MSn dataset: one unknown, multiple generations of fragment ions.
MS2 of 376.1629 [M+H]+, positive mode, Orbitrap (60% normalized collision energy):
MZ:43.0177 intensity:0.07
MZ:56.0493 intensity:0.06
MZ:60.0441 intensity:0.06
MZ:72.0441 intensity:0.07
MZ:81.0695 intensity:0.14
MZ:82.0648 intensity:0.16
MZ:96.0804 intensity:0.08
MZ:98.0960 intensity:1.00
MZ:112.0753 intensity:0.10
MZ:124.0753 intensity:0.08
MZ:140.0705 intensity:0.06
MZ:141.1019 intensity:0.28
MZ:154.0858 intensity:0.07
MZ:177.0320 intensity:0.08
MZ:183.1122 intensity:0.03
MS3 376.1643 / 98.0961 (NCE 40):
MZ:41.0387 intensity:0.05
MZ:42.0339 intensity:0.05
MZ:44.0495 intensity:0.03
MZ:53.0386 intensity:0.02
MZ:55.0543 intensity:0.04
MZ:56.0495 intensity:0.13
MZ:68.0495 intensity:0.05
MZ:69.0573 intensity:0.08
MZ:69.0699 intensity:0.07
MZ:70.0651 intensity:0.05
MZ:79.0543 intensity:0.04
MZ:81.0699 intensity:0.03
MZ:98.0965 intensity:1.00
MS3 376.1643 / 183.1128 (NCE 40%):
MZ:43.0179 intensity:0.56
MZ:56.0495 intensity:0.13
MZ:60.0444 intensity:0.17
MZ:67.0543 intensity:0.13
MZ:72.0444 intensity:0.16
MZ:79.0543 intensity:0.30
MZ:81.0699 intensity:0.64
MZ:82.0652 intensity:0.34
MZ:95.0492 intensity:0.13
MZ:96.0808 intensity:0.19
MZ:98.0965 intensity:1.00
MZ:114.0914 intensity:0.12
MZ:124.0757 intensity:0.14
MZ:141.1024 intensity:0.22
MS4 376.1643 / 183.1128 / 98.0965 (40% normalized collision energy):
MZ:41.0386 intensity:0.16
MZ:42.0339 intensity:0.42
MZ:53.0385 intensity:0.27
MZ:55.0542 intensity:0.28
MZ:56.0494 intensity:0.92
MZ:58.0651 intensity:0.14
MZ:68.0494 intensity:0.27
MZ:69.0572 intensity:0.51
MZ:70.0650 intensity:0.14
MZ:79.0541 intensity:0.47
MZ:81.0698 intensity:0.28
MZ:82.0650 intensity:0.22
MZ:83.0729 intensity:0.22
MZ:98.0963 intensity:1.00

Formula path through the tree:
C17H22F4N3O2+, minus C11H10F4N2O2 gives C6H12N+
C17H22F4N3O2+, minus C8H7F4N gives C9H15N2O2+, minus C3H3NO2 gives C6H12N+
{"formula": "C17H21F4N3O2", "smiles": "CC(=O)NCC1CCN(C(=O)NCc2ccc(F)cc2C(F)(F)F)CC1"}
